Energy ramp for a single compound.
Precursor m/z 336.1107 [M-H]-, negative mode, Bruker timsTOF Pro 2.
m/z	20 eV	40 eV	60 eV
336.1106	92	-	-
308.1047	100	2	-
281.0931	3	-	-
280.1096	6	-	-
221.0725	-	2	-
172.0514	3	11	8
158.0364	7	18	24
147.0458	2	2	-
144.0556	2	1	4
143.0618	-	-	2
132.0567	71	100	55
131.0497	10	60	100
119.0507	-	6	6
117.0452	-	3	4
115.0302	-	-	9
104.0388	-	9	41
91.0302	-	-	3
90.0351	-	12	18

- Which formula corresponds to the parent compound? C17H15N5O3
- What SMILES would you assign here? O=C(CCc1ccc2c(c1)OCO2)Nc1cccc(-n2cnnn2)c1
